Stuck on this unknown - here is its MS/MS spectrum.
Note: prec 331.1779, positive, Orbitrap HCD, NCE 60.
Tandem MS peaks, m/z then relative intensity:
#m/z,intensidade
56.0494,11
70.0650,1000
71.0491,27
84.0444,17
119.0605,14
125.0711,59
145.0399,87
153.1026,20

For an [M+H]+ ion, the uncharged species has mass 331.1779 - 1.0073 = 330.1706 Da.
We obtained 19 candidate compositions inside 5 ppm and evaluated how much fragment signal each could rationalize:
C15H27N2O4P -0.7 ppm, 93%
C14H23FN4O4 +0.9 ppm, 93%
C17H22N4O3 +4.3 ppm, 100%
Fragments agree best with C17H22N4O3, which has 9 rings plus double bonds and a +4.3 ppm error.
Observed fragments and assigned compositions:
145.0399 C8H5N2O+, loss of C9H18N2O2
125.0711 C6H9N2O+, loss of C11H14N2O2
70.0650 C4H8N+, loss of C13H15N3O3; pyrrolinium (proline/pyrrolidine immonium)
Observed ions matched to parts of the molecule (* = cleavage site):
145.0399 *c1nc(-c2ccccc2)no1
125.0711 *CNC(=O)N1CCCC1*
70.0650 *C1CCCN1*
What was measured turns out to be COCCCNC(=O)N1CCCC1c1nc(-c2ccccc2)no1, i.e. C17H22N4O3.
